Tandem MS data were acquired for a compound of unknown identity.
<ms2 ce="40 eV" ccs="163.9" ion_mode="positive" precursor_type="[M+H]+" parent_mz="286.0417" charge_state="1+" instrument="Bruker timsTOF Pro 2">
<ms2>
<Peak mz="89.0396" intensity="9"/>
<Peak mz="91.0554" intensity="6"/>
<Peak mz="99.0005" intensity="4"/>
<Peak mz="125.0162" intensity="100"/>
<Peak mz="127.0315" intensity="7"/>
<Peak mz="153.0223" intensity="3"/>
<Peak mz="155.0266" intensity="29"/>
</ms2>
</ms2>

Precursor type [M+H]+; M(neutral) = 286.0417 - 1.0073 = 285.0344 Da.
Formula: C11H12ClN3O2S, +1.9 ppm, RDBE 7 (one of 46 candidates at 10 ppm).
Working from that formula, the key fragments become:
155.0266 C8H8ClO+, loss of C3H5N3OS
127.0315 C7H8Cl+, loss of C4H5N3O2S
91.0554 C7H7+, loss of C4H6ClN3O2S; benzyl/tropylium
89.0396 C7H5+, loss of C4H8ClN3O2S
Structural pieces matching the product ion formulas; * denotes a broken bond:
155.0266 *Cc1cc(Cl)ccc1OC
127.0315 *Cc1cc(Cl)ccc1*
All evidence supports C11H12ClN3O2S with the connectivity COc1ccc(Cl)cc1Cn1cnnc1S(C)=O.
